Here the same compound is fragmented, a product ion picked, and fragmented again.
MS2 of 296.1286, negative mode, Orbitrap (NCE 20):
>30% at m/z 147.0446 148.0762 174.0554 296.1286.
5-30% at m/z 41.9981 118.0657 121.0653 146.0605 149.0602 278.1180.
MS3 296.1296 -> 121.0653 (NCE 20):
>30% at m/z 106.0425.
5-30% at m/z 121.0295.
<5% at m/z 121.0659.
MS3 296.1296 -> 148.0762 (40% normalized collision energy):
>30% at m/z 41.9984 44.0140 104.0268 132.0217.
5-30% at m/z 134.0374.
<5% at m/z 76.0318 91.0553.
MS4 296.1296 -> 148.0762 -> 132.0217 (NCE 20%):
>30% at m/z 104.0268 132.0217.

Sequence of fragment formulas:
C18H18NO3- -(C10H9NO2)-> C8H9O-
C18H18NO3- -(C9H8O2)-> C9H10NO-
Adduct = [M-H]-
Formula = C18H19NO3
Smiles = COc1cccc(CC(=O)NC2c3ccccc3CC2O)c1
